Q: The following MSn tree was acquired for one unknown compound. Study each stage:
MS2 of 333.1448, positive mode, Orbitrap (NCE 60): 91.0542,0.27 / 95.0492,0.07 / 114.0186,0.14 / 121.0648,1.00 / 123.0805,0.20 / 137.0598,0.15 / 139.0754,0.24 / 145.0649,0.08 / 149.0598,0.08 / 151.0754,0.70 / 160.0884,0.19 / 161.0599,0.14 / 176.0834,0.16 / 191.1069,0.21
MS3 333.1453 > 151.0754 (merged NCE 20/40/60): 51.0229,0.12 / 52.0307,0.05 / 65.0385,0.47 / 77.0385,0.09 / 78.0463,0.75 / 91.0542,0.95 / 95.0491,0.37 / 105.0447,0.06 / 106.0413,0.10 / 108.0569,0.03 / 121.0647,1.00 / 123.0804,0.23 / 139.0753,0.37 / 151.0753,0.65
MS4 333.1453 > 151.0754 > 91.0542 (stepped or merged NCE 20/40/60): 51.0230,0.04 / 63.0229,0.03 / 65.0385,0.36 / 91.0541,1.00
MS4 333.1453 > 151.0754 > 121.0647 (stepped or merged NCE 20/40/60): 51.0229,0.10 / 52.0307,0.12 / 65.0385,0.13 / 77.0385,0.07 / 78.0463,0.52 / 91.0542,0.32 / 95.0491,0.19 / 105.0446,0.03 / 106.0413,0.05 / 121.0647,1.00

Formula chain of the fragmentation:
C17H21N2O5+ -(C8H10N2O3)-> C9H11O2+ -(C2H4O2)-> C7H7+
C17H21N2O5+ -(C8H10N2O3)-> C9H11O2+ -(CH2O)-> C8H9O+
ADDUCT: [M+H]+
FORMULA: C17H20N2O5
SMILES: COc1ccc(OC)c(C2CCCN2Cc2nc(C(=O)O)co2)c1
